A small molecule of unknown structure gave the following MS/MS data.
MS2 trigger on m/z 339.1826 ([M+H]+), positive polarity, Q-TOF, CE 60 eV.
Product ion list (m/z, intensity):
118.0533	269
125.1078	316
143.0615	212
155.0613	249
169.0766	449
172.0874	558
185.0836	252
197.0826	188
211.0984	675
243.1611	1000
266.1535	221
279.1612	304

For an [M+H]+ ion, the uncharged species has mass 339.1826 - 1.0073 = 338.1753 Da.
Mass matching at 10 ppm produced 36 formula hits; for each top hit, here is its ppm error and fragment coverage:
C10H24FN8O2P +2.8 ppm, 83%
C19H22N4O2 +3.1 ppm, 100%
C9H20F2N10O2 +4.3 ppm, 95%
Fragment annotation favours C19H22N4O2, with a +3.1 ppm error and RDBE of 11.
Reading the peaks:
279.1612 C17H19N4+, loss of acetic acid (C2H4O2)
211.0984 C12H11N4+, loss of C7H12O2
197.0826 C11H9N4+, loss of C8H14O2
185.0836 C10H9N4+, loss of C9H14O2
Proposed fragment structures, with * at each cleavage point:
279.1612 *CCc1nc2ccccc2c2nc(C3CCCCC3)nn12
211.0984 *CCCc1nc2ccccc2c2nc(*)nn12
197.0826 *CCc1nc2ccccc2c2nc(*)nn12
185.0836 *Cc1nc2ccccc2c2nc(*)nn12
The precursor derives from 4-{2-cyclohexyl-[1,2,4]triazolo[1,5-c]quinazolin-5-yl}butanoic acid (C19H22N4O2), SMILES c1ccc2c(c1)nc(CCCC(=O)O)n1nc(C3CCCCC3)nc21.
